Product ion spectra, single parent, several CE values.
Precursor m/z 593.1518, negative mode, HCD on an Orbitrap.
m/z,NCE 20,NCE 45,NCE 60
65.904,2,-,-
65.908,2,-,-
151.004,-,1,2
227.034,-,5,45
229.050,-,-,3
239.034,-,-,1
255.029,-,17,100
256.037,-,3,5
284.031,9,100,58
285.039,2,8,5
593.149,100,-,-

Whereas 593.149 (C27H29O15-) is the most intense fragment under gentle conditions, 255.029 (C14H7O5-) prevails under harsh ones.
- What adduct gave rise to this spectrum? [M-H]-
- Which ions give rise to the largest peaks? 284.031 C15H8O6-, 255.029 C14H7O5-
- State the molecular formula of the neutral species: C27H30O15
- What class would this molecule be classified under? Flavonoid glycosides
- State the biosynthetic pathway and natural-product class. Shikimates and Phenylpropanoids; Flavonoids
- Proposed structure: CC1OC(OC2C(Oc3c(-c4ccc(O)cc4)oc4cc(O)cc(O)c4c3=O)OC(CO)C(O)C2O)C(O)C(O)C1O
- Best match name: kaempferol 3-neohesperidoside
